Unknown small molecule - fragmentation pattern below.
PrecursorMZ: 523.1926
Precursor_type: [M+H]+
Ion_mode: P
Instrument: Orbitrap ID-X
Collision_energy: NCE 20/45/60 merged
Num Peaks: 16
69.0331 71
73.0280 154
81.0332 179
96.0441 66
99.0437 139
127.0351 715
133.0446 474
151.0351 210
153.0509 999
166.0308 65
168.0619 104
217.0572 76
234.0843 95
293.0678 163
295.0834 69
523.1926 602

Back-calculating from [M+H]+, 523.1926 - 1.0073 yields a neutral mass of 522.1853 Da.
The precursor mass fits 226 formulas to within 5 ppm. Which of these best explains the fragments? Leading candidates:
C18H29ClF2N10O2S +0.2 ppm, 100%
C21H30F3N4O6P -0.3 ppm, 100%
C17H29F2N10O3PS +0.5 ppm, 100%
C20H26F4N6O6 +0.6 ppm, 100%
C23H28F2N6O4S -1.5 ppm, 100%
Candidates C23H28F2N6O4S and C20H26F4N6O6 explain the spectrum equally; C23H28F2N6O4S is correct (-1.5 ppm, RDBE 12).
Identify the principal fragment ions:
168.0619 C9H8F2N+, loss of C14H21N5O4S
153.0509 C9H7F2+, loss of C14H22N6O4S
151.0351 C9H5F2+, loss of C14H24N6O4S
133.0446 C9H6F+, loss of C14H23FN6O4S
127.0351 C7H5F2+, loss of C16H24N6O4S
99.0437 C5H7O2+, loss of C18H22F2N6O2S
81.0332 C5H5O+, loss of C18H24F2N6O3S
73.0280 C3H5O2+, loss of C20H24F2N6O2S
69.0331 C4H5O+, loss of C19H24F2N6O3S
These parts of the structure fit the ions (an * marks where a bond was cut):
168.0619 *NC1CC1c1ccc(F)c(F)c1
153.0509 *C1CC1c1ccc(F)c(F)c1
151.0351 *C1CC1c1ccc(F)c(F)c1
127.0351 *C(*)c1ccc(F)c(F)c1
What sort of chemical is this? Organoheterocyclic compounds > Triazolopyrimidines
Identified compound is Ticagrelor; C23H28F2N6O4S; CCCSc1nc(NC2CC2c2ccc(F)c(F)c2)c2nnn(C3CC(OCCO)C(O)C3O)c2n1
